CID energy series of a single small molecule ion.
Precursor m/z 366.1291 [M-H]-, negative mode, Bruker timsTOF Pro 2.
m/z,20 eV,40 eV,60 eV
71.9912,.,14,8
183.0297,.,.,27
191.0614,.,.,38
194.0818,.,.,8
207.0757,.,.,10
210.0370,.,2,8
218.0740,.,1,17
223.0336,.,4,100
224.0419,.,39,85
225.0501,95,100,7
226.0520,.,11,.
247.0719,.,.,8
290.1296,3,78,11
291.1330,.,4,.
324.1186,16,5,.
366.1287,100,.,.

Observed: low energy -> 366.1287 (C20H20N3O2S-) base peak; high energy -> 223.0336 (C13H7N2S-) base peak.
1. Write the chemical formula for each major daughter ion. 324.1186 C18H18N3OS-; 225.0501 C13H9N2S-; 224.0419 C13H8N2S-; 223.0336 C13H7N2S-
2. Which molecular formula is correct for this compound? C20H21N3O2S
3. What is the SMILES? CC(=O)NC(C(=O)Nc1nc(-c2ccc3ccccc3c2)cs1)C(C)C
